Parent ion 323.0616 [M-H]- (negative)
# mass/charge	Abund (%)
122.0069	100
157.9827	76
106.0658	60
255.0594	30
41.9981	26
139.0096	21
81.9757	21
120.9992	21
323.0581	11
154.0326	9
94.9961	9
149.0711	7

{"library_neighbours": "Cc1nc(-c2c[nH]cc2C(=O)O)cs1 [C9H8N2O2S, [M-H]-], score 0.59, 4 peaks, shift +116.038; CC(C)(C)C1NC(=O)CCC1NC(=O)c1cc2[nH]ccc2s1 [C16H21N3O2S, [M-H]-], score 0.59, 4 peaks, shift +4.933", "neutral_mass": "324.0699", "formula": "C15H17ClN2O2S", "smiles": "COC(CNC(=O)Nc1ccccc1C)c1ccc(Cl)s1", "instrument": "Orbitrap ID-X, MSn scans merged into one pseudo-MS2", "collision_energy": "NCE 15/20/40/60 merged"}
